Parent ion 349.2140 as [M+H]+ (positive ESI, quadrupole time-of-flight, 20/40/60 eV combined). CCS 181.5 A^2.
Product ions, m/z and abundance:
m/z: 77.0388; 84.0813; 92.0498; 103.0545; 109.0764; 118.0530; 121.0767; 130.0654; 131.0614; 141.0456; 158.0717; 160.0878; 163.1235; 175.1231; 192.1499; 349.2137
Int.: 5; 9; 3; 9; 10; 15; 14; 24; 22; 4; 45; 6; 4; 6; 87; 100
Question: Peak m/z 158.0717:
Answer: C9H8N3+
Question: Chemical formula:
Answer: C20H24N6
Question: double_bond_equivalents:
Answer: 12
Question: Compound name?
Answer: 4-methyl-N-[(1-{[3-(pyridin-3-yl)-1H-pyrazol-4-yl]methyl}pyrrolidin-3-yl)methyl]pyridin-2-amine
Question: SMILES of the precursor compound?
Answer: Cc1ccnc(NCC2CCN(Cc3c[nH]nc3-c3cccnc3)C2)c1
